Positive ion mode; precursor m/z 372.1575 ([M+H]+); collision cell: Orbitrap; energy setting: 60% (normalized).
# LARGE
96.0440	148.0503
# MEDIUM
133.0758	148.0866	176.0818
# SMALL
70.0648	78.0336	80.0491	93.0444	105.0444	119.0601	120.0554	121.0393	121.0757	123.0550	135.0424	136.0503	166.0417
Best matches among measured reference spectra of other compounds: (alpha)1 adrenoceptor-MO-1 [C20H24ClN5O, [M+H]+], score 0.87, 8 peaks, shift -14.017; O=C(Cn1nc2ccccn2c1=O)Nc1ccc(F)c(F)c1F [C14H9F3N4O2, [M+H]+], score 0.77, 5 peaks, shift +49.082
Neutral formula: C19H22ClN5O
Exercise: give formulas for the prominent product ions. 176.0818 C9H10N3O+; 148.0866 C8H10N3+; 148.0503 C7H6N3O+; 133.0758 C8H9N2+
Proposed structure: C(CN1CCN(c2cccc(Cl)c2)CC1)Cn1nc2ccccn2c1=O
Give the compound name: trazodone
